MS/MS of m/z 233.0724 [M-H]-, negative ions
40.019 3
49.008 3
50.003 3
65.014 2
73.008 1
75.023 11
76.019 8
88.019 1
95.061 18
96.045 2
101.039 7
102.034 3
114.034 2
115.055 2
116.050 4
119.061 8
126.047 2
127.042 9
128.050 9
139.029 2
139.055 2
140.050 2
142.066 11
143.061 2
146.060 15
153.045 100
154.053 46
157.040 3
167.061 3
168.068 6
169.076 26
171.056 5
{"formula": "C12H11FN2O2", "rdbe": "8", "groups": "carboxylic acid; benzene ring; pyrazole; aryl fluoride", "smiles": "Cc1cc(C)n(-c2ccc(C(=O)O)cc2F)n1", "instrument": "Orbitrap ID-X", "collision_energy": "NCE 60%"}
